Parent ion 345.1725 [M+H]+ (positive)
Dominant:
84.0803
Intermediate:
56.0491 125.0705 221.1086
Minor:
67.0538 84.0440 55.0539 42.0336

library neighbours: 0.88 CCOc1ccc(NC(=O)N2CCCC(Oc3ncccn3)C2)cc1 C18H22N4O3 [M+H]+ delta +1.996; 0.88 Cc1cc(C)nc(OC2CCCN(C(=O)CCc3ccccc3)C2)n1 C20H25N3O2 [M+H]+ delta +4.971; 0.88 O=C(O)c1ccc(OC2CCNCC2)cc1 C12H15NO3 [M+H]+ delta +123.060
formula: C18H21FN4O2
fragments: 221.1086 C12H14FN2O+, 125.0705 C6H9N2O+, 84.0803 C5H10N+, 84.0440 C4H6NO+, 67.0538 C5H7+, 56.0491 C3H6N+, 55.0539 C4H7+
smiles: c1(OC2CCCN(C(=O)Nc3ccc(F)cc3)C2)cc(C)nc(C)n1
instrument: Orbitrap ID-X
collision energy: NCE 60
